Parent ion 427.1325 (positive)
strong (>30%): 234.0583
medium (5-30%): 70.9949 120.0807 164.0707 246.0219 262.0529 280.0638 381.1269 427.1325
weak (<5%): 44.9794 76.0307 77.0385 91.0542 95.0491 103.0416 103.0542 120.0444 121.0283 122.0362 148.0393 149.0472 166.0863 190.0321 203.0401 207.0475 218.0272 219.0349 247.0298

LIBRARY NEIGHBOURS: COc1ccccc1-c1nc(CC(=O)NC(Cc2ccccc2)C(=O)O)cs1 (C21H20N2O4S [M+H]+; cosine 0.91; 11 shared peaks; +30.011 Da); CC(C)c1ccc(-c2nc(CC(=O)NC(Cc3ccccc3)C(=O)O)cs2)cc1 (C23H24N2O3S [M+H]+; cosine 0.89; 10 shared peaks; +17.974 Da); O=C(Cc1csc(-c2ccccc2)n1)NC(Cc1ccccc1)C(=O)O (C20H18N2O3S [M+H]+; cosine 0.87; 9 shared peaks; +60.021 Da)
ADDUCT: [M+H]+
CANDIDATE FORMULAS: C21H28FO2PS2 (0.0 ppm), C22H19F5O3 (-0.5 ppm), C22H22N2O5S (+0.7 ppm), C25H21F3OS (-3.0 ppm), C11H24F2N4O9S (+4.7 ppm); 122 CHNOPSFCl formulas within 5 ppm
FORMULA: C22H22N2O5S
RDBE: 13
GROUPS: carboxylic acid, amide, methoxy, benzene ring, thiazole
SMILES: COc1ccc(-c2nc(CC(=O)NC(Cc3ccccc3)C(=O)O)cs2)cc1OC
INSTRUMENT: Orbitrap ID-X, MSn scans merged into one pseudo-MS2
COLLISION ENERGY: merged NCE 20/30/40/60
